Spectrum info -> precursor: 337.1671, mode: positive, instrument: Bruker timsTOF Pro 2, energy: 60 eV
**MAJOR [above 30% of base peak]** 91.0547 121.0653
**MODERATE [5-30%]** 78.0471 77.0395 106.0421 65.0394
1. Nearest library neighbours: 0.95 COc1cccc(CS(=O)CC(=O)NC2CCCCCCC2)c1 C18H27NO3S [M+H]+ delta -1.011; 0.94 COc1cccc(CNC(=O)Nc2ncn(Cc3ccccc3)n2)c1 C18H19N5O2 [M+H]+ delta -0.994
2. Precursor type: [M+H]+
3. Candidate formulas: C19H20N4O2 (+3.6 ppm), C11H25ClN8S (-3.9 ppm), C9H18F2N10O2 (+4.8 ppm), C24H20N2 (-8.4 ppm); 41 CHNOPSFCl formulas within 10 ppm
4. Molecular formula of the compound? C19H20N4O2
5. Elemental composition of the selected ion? C19H21N4O2+
6. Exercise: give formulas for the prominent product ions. 121.0653 C8H9O+, 91.0547 C7H7+, 78.0471 C6H6+
7. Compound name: 2-(6-{[(3-methoxyphenyl)methyl]amino}pyridin-3-yl)-5,6-dimethyl-3,4-dihydropyrimidin-4-one
8. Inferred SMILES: COc1cccc(CNc2ccc(-c3nc(C)c(C)c(=O)[nH]3)cn2)c1
